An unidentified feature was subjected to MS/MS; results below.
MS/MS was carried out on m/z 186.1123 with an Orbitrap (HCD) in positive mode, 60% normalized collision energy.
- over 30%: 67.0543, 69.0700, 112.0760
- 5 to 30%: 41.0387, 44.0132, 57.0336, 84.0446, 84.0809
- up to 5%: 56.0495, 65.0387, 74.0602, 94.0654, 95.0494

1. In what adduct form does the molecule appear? [M+H]+
2. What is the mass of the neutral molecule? 185.1052
3. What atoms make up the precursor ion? C9H16NO3+
4. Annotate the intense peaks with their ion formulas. 112.0760 C6H10NO+; 69.0700 C5H9+; 67.0543 C5H7+; 57.0336 C3H5O+; 44.0132 CH2NO+
5. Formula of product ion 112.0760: C6H10NO+
6. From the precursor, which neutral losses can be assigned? C3H6O2 (C3H6O2 (methyl acetate or propionic acid)) to 112.0760
7. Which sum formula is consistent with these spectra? C9H15NO3
8. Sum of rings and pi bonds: 3
9. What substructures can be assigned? carboxylic acid, amide
10. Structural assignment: C(=O)(CC)NC1CCC(C(=O)O)C1
